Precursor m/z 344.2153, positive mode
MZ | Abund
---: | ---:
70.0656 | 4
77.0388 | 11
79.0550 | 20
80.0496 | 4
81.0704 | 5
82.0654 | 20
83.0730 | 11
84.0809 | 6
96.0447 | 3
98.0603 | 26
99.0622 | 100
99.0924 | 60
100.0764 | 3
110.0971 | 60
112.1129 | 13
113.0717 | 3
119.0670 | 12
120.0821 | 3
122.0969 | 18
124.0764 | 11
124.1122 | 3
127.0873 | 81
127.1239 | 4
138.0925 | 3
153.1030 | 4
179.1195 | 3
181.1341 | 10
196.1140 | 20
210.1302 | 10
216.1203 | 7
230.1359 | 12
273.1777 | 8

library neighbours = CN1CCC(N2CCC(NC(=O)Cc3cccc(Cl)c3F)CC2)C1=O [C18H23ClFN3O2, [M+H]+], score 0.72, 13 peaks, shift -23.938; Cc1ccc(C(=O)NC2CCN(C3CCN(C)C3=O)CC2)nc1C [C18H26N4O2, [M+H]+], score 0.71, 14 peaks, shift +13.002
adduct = [M+H]+
formula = C17H27F2N3O2
smiles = CN1CCC(N2CCC(NC(=O)C3CCC(F)(F)CC3)CC2)C1=O
instrument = Bruker timsTOF Pro 2
collision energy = 60 eV
ccs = 183.8
